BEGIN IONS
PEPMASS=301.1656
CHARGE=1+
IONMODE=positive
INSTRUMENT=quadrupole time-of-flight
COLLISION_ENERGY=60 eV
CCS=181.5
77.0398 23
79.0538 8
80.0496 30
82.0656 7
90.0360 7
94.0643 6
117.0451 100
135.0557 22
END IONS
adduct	[M+H]+
candidate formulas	C16H20N4O2 (-1.0 ppm), C15H24O6 (+3.4 ppm), C9H25N4O5P (+6.9 ppm); 26 CHNOPSFCl formulas within 10 ppm
formula	C16H20N4O2
smiles	Cc1nc(C(=O)NCC2CN(C3CC3)CCO2)ccc1C#N
